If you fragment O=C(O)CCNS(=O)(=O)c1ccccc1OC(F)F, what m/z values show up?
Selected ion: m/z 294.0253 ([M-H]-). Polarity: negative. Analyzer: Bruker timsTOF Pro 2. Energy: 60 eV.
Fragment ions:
dominant: 153.997 [C6H4NO2S-]. intermediate: 77.966 [NO2S-], 78.035, 93.035 [C6H5O-], 106.030, 172.008 [C6H6NO3S-]. minor: 108.023.
CCS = 153.8
